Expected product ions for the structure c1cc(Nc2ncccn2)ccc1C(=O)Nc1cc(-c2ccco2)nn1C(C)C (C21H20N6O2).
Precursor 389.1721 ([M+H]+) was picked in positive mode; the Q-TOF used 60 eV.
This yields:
High (30-100%): 170.072 [C10H8N3+] / 198.067 [C11H8N3O+] | Mid (5-30%): 143.061 [C9H7N2+] / 172.088 [C10H10N3+] | Low (0-5%): 92.050 [C6H6N+] / 116.050 / 169.064
CCS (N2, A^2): 204.7
